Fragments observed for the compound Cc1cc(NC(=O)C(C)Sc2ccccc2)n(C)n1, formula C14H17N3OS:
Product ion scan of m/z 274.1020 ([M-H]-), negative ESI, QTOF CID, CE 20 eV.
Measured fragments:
| m/z | rel. int. | ion |
|---|---|---|
| 274.102 | 43 | C14H16N3OS- |
| 186.104 | 19 |  |
| 164.083 | 17 | C8H10N3O- |
| 127.034 | 6 |  |
| 110.073 | 4 | C5H8N3- |
| 109.012 | 100 | C6H5S- |
